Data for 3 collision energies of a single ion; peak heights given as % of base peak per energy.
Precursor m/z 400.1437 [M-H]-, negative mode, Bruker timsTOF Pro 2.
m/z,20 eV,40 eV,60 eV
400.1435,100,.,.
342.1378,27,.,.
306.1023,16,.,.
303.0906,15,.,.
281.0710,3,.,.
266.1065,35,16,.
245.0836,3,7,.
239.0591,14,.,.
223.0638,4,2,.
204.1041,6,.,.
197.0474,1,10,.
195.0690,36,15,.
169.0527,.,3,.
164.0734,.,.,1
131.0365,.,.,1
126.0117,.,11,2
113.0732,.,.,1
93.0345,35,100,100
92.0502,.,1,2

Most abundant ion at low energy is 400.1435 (C21H23ClN3O3-); at high energy it is 93.0345 (C6H5O-).
1. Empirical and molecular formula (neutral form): C21H24ClN3O3
2. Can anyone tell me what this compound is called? N-{1-[4-(3-chlorophenyl)piperazin-1-yl]-1-oxopropan-2-yl}-2-phenoxyacetamide
3. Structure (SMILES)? c1(Cl)cccc(N2CCN(C(=O)C(C)NC(=O)COc3ccccc3)CC2)c1
